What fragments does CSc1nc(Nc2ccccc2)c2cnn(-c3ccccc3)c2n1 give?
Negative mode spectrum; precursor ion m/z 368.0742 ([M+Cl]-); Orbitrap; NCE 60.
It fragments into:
57.9749 = 167 / 65.0136 = 131 / 90.0090 = 109 / 117.0196 = 121 / 117.0448 = 234 / 141.0446 = 1000 / 286.1073 = 110 / 316.0640 = 370
